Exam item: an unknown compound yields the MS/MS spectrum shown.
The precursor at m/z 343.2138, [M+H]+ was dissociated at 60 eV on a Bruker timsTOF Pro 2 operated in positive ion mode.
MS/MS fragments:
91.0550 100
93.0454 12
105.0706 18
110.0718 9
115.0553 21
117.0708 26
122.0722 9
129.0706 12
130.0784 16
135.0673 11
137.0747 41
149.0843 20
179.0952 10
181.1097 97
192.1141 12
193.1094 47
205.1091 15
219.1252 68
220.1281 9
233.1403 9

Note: [M+H]+ assumed; M = 343.2138 - 1.0073 = 342.2065 Da.
Q: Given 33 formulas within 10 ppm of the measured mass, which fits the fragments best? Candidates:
C19H26N4O2 +2.8 ppm, 91%
C12H23FN10O +7.3 ppm, 91%
C17H25F3N4 +9.9 ppm, 86%
Tie-break: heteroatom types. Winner C19H26N4O2 (+2.8 ppm, RDBE 9); runner-up C12H23FN10O needs more element kinds.
Consistent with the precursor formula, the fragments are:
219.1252 C11H15N4O+, loss of C8H12O
193.1094 C9H13N4O+, loss of C10H14O
181.1097 C8H13N4O+, loss of C11H14O
117.0708 C9H9+, loss of C10H18N4O2
91.0550 C7H7+, loss of C12H20N4O2; benzyl/tropylium
It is 2-benzyl-2-methyl-3-{[6-(morpholin-4-yl)pyrimidin-4-yl]amino}propan-1-ol, C19H26N4O2; SMILES string CC(CO)(CNc1cc(N2CCOCC2)ncn1)Cc1ccccc1.
